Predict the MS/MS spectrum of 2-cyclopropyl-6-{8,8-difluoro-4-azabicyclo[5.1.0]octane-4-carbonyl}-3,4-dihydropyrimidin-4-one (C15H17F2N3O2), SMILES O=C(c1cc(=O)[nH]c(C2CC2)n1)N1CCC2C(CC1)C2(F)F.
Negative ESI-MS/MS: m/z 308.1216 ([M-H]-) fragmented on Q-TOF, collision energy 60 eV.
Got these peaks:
        mass           RA        label
======================================
     135.056        1.000     C7H7N2O-
     190.062        0.300    C9H8N3O2-
     134.048        0.270     C7H6N2O-
      66.035        0.238       C4H4N-
     258.124        0.120  C14H16N3O2-
     133.041        0.113     C7H5N2O-
     178.062        0.105    C8H8N3O2-
      65.998        0.036
Collision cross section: 173.8
